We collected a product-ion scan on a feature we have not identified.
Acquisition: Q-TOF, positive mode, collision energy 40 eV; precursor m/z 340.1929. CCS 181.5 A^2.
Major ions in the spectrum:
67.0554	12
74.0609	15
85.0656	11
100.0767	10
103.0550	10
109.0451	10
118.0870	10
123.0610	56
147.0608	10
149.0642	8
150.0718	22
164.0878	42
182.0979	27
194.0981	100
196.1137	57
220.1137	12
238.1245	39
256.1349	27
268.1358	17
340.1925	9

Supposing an [M+H]+ ion, M works out to 340.1929 - 1.0073 = 339.1856 Da.
My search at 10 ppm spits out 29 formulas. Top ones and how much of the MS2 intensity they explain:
C19H22FN5 -0.9 ppm, 74%
C18H26FNO4 +3.1 ppm, 100%
C16H23F2N5O -4.3 ppm, 84%
C13H29N3O5S +8.3 ppm, 77%
Fragment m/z 118.0870 (C5H12NO2+) is derivable from C18H26FNO4 only; C16H23F2N5O lacks the atoms for it.
C18H26FNO4 is favoured by the fragmentation data (+3.1 ppm; RDBE 6).
Proposed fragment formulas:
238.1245 C13H17FNO2+, loss of C5H10O2
196.1137 C11H15FNO+, loss of C7H12O3
194.0981 C11H13FNO+, loss of C7H14O3
164.0878 C10H11FN+, loss of C8H16O4
123.0610 C8H8F+, loss of C10H19NO4
Bond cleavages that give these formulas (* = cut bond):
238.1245 *CC(O)CN1CCOC(c2cccc(F)c2)C1
196.1137 *CN1CCOC(c2cccc(F)c2)C1
194.0981 *CN1CCOC(c2cccc(F)c2)C1
123.0610 *CC(*)c1cccc(F)c1
The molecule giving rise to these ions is OC(COC1CCOCC1)CN1CCOC(c2cccc(F)c2)C1 (C18H26FNO4).
